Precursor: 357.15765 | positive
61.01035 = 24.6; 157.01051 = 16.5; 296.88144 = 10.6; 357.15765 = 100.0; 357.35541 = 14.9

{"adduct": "[M+Na]+", "formula": "C18H23FN2O3", "instrument": "Orbitrap ID-X", "collision_energy": "stepped or merged NCE 20/45/60"}
